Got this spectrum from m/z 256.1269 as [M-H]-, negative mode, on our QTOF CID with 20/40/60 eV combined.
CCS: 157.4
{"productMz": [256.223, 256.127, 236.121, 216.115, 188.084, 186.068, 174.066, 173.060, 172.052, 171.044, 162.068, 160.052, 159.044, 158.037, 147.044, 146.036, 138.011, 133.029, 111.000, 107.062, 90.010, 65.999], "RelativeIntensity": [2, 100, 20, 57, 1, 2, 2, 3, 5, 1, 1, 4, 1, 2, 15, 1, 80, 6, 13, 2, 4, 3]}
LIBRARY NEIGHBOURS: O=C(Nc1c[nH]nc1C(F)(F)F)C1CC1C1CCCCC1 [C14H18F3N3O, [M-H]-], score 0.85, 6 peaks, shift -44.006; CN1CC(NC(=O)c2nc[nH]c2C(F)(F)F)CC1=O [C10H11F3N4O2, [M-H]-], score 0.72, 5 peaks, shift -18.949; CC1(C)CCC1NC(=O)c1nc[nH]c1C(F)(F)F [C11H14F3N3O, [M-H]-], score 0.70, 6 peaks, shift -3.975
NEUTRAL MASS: 257.1340
FORMULA: C12H17F2N3O
PRECURSOR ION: C12H16F2N3O-
SMILES: C(=O)(c1c[nH]nc1C(F)F)N1CCCCCCC1
